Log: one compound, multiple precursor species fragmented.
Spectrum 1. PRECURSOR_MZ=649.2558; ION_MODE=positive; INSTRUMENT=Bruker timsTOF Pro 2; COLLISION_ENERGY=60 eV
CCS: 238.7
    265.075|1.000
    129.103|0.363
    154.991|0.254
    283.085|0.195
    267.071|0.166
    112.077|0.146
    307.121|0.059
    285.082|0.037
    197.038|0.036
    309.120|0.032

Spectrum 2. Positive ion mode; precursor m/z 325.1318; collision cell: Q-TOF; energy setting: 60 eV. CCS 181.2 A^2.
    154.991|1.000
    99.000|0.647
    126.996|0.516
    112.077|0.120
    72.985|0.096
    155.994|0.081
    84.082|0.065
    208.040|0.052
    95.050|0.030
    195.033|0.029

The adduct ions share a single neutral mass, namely 324.1243 from 649.2558 as [2M+H]+, 324.1245 from 325.1318 as [M+H]+.
FORMULA	C16H21ClN2O3
FRAGMENTS	from the [M+H]+ precursor, 154.991 C7H4ClO2+; 126.996 C6H4ClO+; 112.077 C6H10NO+; 99.000 C5H4Cl+; 84.082 C5H10N+
SMILES	CC(C)Oc1ccc(Cl)cc1C(=O)NCC1CCCC(=O)N1
